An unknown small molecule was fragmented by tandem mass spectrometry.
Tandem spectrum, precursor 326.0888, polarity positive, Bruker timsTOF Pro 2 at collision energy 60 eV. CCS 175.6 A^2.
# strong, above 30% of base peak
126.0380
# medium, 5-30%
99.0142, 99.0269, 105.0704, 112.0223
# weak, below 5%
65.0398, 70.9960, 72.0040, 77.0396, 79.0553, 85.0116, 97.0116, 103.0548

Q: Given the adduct [M+H]+, what is the neutral mass? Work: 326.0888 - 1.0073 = 325.0815 Da.
Accurate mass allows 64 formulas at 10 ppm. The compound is C15H19NO3S2 (+2.7 ppm, 7 rings plus double bonds).
Formulas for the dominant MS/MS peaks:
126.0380 C6H8NS+, loss of C9H12O3S
112.0223 C5H6NS+, loss of C10H14O3S
105.0704 C8H9+, loss of C7H11NO3S2
103.0548 C8H7+, loss of C7H13NO3S2
99.0142 C4H5NS+, loss of C11H15O3S
79.0553 C6H7+, loss of C9H13NO3S2
77.0396 C6H5+, loss of C9H15NO3S2; phenyl
Annotated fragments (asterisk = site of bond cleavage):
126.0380 *CCc1scnc1C
112.0223 *Cc1scnc1C
105.0704 *Cc1cc(C)ccc1*
103.0548 *Cc1cc(C)ccc1*
ID: COc1ccc(C)cc1CS(=O)(=O)CCc1scnc1C  FORMULA: C15H19NO3S2
